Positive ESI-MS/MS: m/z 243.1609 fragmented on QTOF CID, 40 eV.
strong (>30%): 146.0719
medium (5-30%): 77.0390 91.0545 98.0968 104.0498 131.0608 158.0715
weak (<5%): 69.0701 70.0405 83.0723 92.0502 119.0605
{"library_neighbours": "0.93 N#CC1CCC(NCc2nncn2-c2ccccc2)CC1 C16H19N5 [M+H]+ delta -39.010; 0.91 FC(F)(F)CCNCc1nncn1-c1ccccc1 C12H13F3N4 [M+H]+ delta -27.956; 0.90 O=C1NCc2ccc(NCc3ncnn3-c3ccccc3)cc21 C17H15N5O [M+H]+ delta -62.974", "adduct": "[M+H-CH3OH]+", "candidate_formulas": "C15H22N4O (+1.7 ppm), C12H23FN4O2 (-2.4 ppm), C15H30S2 (+3.4 ppm), C13H27N2O2P (-4.3 ppm), C10H22F4N4 (+6.5 ppm); 8 CHNOPSFCl formulas within 10 ppm", "formula": "C15H22N4O", "smiles": "CCC(C)(CNCc1nncn1-c1ccccc1)OC"}
